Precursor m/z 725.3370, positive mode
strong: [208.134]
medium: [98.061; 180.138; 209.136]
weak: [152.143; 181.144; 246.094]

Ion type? [2M+H]+
Which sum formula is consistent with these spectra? C19H23FN2O4
Main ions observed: 180.138 C11H18NO+, 98.061 C5H8NO+
Annotated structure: O=C(O)c1ccc(F)c(NC(=O)C2CCCCC2C(=O)N2CCCC2)c1
Common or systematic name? 4-fluoro-3-[2-(pyrrolidine-1-carbonyl)cyclohexaneamido]benzoic acid
MS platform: Bruker timsTOF Pro 2
Which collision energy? 60 eV
Collision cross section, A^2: 263.4
